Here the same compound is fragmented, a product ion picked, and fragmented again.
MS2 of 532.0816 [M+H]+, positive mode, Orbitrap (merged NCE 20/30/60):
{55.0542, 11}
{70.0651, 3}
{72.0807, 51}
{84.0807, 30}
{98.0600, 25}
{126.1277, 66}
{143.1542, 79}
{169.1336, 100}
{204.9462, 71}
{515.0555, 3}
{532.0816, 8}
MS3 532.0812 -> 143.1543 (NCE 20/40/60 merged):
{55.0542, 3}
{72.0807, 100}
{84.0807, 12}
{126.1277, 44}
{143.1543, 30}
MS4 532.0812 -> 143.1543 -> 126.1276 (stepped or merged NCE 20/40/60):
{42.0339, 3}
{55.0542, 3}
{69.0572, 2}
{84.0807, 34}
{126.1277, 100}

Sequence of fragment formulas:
C20H25BrF2N5O3S+ -(C12H6BrF2N3O3S)-> C8H19N2+ -(H3N)-> C8H16N+
- Formula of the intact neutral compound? C20H24BrF2N5O3S
- Which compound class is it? Azoles / Thiazoles
- SMILES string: NC(=O)c1c(OCc2c(F)cc(Br)cc2F)nsc1NC(=O)NCCCCN1CCCC1
